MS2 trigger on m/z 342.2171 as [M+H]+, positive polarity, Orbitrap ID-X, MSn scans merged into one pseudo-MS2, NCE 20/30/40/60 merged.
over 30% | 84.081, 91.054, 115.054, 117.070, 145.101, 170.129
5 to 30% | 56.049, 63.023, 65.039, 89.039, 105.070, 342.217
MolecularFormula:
C20H27N3O2
Canonical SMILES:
C1(C(=O)N2CCCC(N3CCNC3=O)C2)(c2ccccc2C)CCC1
